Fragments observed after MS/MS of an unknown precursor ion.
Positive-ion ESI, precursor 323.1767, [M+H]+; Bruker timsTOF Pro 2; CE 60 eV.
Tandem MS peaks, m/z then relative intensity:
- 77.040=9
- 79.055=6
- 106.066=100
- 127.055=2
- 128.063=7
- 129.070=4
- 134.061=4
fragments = 128.063 C10H8+; 106.066 C7H8N+; 77.040 C6H5+
formula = C20H22N2O2
smiles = NC(=O)c1ccc(CN2CCOC3(CCc4ccccc43)C2)cc1
